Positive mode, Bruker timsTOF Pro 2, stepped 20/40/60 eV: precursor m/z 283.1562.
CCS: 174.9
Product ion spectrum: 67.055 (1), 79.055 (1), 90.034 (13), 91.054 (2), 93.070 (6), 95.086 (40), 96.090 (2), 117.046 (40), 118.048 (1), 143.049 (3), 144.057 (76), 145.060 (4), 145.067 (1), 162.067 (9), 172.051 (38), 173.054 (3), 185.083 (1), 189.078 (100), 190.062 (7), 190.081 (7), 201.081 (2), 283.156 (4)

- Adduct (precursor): [M+H-H2O]+
- Enter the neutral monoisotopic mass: 300.1586
- For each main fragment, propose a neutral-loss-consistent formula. 189.078 C9H9N4O+, 144.057 C8H6N3+, 95.086 C7H11+
- m/z 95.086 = C7H11+
- What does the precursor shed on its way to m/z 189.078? C7H10
- Which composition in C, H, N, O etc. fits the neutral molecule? C16H20N4O2
- Unsaturation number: 9
- functional_groups: amide; alcohol; pyridine; pyrazole
- Canonical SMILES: O=C(NCC1(O)CCCCC1)c1cccc(-n2cccn2)n1
